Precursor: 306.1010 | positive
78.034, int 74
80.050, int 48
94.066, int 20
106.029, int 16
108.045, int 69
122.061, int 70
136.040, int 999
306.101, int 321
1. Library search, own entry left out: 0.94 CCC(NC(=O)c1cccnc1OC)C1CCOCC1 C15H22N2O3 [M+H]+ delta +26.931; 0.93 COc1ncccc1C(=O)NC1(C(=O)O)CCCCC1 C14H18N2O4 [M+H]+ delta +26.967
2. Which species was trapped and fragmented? [M+H]+
3. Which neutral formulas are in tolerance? C15H16ClN3O2 (+2.0 ppm), C14H16N3O3P (+2.6 ppm), C11H9F2N9 (-3.8 ppm), C10H22ClFNO4P (-7.1 ppm), C8H21ClFN5S2 (+8.6 ppm); 50 CHNOPSFCl formulas within 10 ppm
4. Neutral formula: C15H16ClN3O2
5. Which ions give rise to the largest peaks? 136.040 C7H6NO2+; 108.045 C6H6NO+; 80.050 C5H6N+; 78.034 C5H4N+
6. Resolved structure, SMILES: N(C)(C)c1ccc(Cl)cc1NC(=O)c1cccn(C)c1=O
7. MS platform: Bruker timsTOF Pro 2
8. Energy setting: 20/40/60 eV combined
9. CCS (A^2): 168.5
